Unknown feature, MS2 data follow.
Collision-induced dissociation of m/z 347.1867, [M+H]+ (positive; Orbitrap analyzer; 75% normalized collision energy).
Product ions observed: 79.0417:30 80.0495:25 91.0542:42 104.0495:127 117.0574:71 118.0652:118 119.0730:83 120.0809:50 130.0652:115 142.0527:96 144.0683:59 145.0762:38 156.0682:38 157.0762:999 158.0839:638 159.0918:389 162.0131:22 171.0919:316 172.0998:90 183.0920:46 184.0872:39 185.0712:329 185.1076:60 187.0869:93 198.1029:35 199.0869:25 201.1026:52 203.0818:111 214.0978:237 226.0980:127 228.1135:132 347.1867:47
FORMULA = C21H22N4O
SMILES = Cn1cc(-c2ccncc2)cc1C(=O)N1CCN(c2ccccc2)CC1
